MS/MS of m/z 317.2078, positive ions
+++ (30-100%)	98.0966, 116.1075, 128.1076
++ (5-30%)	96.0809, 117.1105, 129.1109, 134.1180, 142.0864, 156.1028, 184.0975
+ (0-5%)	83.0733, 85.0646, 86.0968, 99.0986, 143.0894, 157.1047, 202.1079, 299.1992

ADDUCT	[M+H]+
FORMULA	C15H28N2O5
FRAGMENTS	128.1076 C7H14NO+, 116.1075 C6H14NO+, 98.0966 C6H12N+
SMILES	COC1CCCCN(CC(=O)N(C)CC(C)(CO)CO)C1=O
INSTRUMENT	Bruker timsTOF Pro 2
COLLISION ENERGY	40 eV
CCS	171.1
